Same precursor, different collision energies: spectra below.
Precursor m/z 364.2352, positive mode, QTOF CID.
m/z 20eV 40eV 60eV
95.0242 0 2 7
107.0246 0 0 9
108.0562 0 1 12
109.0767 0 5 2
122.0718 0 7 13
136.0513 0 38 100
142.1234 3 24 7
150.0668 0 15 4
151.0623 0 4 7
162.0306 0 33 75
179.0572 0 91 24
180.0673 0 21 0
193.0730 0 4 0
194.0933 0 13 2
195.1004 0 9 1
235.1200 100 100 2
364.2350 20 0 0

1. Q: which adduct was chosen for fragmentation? [M+H]+
2. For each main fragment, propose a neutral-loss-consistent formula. 235.1200 C11H15N4O2+, 179.0572 C7H7N4O2+, 162.0306 C7H4N3O2+, 142.1234 C8H16NO+
3. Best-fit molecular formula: C18H29N5O3
4. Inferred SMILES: C(C)(C)C1CN(Cc2nc3c(c(=O)[nH]c(=O)n3CCCC)n2C)CCO1
